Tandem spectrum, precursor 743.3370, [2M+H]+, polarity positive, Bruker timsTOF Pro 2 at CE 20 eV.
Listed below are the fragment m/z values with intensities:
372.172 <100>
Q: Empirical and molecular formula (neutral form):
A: C20H22FN3O3
Q: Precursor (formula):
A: C40H45F2N6O6+
Q: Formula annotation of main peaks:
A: 372.172 C20H23FN3O3+
